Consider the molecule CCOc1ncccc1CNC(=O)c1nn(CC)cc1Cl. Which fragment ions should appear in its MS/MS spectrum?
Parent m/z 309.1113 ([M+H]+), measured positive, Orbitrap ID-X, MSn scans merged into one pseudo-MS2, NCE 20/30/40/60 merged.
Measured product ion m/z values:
53.0385	40
72.9838	14
80.0493	56	C5H6N+
108.0442	100	C6H6NO+
128.9848	23	C4H2ClN2O+
136.0755	46	C8H10NO+
157.0161	32	C6H6ClN2O+
174.0428	22	C6H9ClN3O+
